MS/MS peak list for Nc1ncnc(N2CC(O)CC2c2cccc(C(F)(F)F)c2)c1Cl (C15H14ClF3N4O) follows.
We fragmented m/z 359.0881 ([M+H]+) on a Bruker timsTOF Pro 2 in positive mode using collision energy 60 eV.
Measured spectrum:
strong (>30%): 129.0098 143.0016 158.0363 177.0522
medium (5-30%): 87.9957 95.0490 115.0066 118.0172 123.0673 128.0633 130.0174 145.0284 157.0286 187.0390 192.0680 223.0677
CCS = 175.9
